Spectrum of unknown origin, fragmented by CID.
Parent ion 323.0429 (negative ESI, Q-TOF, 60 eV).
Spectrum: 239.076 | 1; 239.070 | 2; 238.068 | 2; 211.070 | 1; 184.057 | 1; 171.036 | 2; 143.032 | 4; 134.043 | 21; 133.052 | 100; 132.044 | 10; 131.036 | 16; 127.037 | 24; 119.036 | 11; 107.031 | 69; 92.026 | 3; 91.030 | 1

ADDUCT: [M-H]-
FORMULA: C13H10F2N4O2S
SMILES: Cc1cc(F)c(S(=O)(=O)Nc2ccc3nncn3c2)cc1F
